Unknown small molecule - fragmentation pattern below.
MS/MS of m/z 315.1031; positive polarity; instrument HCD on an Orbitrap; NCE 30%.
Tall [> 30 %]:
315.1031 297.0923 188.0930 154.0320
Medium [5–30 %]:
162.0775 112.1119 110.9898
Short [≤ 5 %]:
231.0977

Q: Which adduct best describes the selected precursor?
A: [M+H]+
Q: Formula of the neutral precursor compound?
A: C15H20Cl2N2O
Q: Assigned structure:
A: CCN1CCCC1CNC(=O)Cc1c(Cl)cccc1Cl
